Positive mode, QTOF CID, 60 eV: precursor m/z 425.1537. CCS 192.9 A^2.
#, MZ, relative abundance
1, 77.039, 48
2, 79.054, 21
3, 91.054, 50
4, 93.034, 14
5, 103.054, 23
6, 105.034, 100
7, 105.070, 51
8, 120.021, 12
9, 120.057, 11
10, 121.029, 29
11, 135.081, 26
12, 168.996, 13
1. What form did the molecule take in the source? [M+H]+
2. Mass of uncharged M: 424.1457
3. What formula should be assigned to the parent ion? C23H25N2O4S+
4. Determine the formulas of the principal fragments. 135.081 C9H11O+, 105.070 C8H9+, 105.034 C7H5O+, 103.054 C8H7+, 93.034 C6H5O+, 91.054 C7H7+, 79.054 C6H7+, 77.039 C6H5+
5. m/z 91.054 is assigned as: C7H7+
6. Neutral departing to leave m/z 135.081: C14H14N2O3S
7. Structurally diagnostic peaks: 105.034 = benzoyl, 91.054 = benzyl/tropylium, 77.039 = phenyl
8. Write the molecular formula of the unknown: C23H24N2O4S
9. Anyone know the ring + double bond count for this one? 13
10. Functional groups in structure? amide, methoxy, sulfonamide, benzene ring
11. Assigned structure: COc1ccccc1CCNC(=O)c1cccc(S(=O)(=O)NCc2ccccc2)c1
